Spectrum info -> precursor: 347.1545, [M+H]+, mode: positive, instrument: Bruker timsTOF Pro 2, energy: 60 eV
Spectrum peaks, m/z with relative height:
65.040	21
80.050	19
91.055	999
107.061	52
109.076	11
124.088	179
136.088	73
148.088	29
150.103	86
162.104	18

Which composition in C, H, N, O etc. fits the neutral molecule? C17H22N4O2S
Detected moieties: aniline nitrogen; sulfonamide; benzene ring; piperazine; pyrimidine
Which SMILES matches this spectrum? Cc1cnc(N2CCN(S(=O)(=O)Cc3ccccc3)CC2)nc1C
